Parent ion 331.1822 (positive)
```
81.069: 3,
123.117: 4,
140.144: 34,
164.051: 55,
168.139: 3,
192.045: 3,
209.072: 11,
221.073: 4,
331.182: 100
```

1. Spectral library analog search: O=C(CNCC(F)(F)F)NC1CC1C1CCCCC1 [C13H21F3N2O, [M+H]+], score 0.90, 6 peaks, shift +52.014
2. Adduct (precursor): [M+H]+
3. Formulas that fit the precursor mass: C20H27O2P (+0.2 ppm), C19H23FN2O2 (+1.7 ppm), C14H23F5N2O (+5.7 ppm), C12H28FN2O5P (+8.9 ppm), C17H22F4N2 (+9.1 ppm); 37 CHNOPSFCl formulas within 10 ppm
4. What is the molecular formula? C19H23FN2O2
5. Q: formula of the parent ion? C19H24FN2O2+
6. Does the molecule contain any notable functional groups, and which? amide, lactam, benzene ring, piperidine, aryl fluoride
7. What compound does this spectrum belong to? 4-(decahydroquinoline-1-carbonyl)-7-fluoro-1,2,3,4-tetrahydroquinolin-2-one
8. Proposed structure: c1cc(F)cc2c1C(C(=O)N1CCCC3CCCCC31)CC(=O)N2
9. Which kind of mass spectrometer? Bruker timsTOF Pro 2
10. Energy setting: 20 eV
11. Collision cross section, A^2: 177.4
